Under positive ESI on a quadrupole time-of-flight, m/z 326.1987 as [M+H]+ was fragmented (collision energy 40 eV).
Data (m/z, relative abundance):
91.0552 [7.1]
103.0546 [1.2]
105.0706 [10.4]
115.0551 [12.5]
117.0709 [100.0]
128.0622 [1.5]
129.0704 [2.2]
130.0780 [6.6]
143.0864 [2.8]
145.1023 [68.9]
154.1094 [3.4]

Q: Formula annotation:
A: C18H23N5O
Q: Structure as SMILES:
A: Cc1ccccc1C1(C(=O)N2CCCC(c3nnn[nH]3)C2)CCC1
